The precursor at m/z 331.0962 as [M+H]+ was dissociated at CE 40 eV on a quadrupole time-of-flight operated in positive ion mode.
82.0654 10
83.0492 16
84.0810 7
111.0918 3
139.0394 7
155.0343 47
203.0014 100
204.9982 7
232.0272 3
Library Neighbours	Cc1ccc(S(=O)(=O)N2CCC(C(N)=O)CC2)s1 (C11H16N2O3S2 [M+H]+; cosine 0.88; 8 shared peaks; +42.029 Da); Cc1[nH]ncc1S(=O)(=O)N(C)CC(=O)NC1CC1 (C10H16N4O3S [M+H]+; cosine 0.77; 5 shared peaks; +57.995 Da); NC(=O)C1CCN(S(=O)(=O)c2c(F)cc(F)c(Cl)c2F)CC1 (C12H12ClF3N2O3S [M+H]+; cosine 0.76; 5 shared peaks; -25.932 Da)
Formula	C13H18N2O6S
Rdbe	6
Groups	ester; amide; methoxy; sulfonamide; piperidine; furan
Smiles	COC(=O)c1cc(S(=O)(=O)N2CCC(C(N)=O)CC2)c(C)o1
